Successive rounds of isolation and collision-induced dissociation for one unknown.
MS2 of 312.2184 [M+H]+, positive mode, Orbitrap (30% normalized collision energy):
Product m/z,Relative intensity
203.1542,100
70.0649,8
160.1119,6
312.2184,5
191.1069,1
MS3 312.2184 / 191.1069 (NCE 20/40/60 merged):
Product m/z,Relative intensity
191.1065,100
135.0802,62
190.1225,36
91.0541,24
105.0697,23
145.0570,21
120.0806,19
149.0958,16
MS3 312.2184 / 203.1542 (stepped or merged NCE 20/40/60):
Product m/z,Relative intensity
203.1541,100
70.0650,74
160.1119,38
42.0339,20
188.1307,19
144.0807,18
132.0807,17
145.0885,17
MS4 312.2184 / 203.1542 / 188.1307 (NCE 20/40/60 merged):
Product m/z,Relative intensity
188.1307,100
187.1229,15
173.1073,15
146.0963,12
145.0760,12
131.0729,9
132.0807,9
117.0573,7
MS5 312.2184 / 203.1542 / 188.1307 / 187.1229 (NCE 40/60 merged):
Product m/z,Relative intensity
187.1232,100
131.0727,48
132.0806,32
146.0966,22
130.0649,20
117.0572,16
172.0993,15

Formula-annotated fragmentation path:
C18H26N5+, minus C5H7N3 gives C13H19N2+, minus CH3 gives C12H16N2+, minus H gives C12H15N2+
- What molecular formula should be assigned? C18H25N5
- Structure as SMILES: Cc1cccc(N2CCN(Cc3nnc4n3CCC4)CC2)c1C
